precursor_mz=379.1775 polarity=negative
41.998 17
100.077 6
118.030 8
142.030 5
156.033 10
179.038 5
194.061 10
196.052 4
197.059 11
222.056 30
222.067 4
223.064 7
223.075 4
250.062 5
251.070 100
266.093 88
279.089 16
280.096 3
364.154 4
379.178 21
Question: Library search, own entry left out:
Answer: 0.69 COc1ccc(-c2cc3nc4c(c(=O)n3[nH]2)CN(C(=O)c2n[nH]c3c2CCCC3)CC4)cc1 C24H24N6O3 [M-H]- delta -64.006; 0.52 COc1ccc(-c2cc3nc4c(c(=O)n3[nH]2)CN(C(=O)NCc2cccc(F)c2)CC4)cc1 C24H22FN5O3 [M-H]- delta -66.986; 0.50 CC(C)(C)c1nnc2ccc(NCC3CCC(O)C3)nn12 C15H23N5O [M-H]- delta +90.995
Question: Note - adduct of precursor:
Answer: [M-H]-
Question: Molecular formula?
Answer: C21H24N4O3
Question: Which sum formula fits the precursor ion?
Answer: C21H23N4O3-
Question: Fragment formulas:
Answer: 279.089 C15H11N4O2-; 266.093 C15H12N3O2-; 197.059 C11H7N3O-; 156.033 C9H4N2O-; 41.998 CNO-
Question: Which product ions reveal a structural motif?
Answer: 41.998 = cyanate
Question: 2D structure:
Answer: COc1ccc(-c2cc3nc4c(c(=O)n3[nH]2)CN(C(=O)CC(C)C)CC4)cc1
Question: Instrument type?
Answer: Orbitrap ID-X, MSn scans merged into one pseudo-MS2
Question: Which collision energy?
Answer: stepped or merged NCE 20/40/45/60
